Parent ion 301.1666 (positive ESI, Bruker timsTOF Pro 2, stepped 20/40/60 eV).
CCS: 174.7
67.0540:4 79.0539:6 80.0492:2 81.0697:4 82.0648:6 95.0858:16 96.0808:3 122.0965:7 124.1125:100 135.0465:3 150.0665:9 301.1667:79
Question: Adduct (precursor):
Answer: [M+H]+
Question: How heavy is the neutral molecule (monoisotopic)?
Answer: 300.1586
Question: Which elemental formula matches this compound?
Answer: C16H20N4O2
Question: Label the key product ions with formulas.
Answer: 150.0665 C7H8N3O+, 124.1125 C8H14N+, 95.0858 C7H11+
Question: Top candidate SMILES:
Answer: COc1cnccc1-c1noc(C23CCCCC2NCC3)n1
Question: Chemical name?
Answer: rac-(3aR,7aS)-3a-[3-(3-methoxypyridin-4-yl)-1,2,4-oxadiazol-5-yl]-octahydro-1H-indole
